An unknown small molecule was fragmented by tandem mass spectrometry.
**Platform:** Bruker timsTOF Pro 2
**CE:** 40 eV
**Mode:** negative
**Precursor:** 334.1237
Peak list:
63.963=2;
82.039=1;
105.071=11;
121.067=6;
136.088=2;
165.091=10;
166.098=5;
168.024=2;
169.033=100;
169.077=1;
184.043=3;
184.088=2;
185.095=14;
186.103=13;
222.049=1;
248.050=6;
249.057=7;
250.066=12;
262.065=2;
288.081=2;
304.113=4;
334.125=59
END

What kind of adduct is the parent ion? [M-H]-
Chemical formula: C16H21N3O3S
Connectivity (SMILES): c1c(CC)cccc1S(=O)(=O)Nc1ccnn1C1CCCOC1
